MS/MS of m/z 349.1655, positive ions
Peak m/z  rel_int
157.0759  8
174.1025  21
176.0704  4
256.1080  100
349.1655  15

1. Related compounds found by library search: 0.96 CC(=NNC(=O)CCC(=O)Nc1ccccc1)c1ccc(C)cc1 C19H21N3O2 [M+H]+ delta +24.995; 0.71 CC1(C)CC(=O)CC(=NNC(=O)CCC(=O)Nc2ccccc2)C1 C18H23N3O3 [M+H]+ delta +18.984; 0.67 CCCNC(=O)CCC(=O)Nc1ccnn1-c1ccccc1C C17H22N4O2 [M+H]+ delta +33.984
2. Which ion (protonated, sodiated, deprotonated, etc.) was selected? [M+H]+
3. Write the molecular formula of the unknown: C20H20N4O2
4. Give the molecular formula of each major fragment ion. 256.1080 C14H14N3O2+, 176.0704 C10H10NO2+, 174.1025 C10H12N3+, 157.0759 C10H9N2+
5. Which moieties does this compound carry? amide, benzene ring, indole
6. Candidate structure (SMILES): Cc1[nH]c2ccccc2c1C=NNC(=O)CCC(=O)Nc1ccccc1
7. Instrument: Orbitrap ID-X
8. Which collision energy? NCE 15
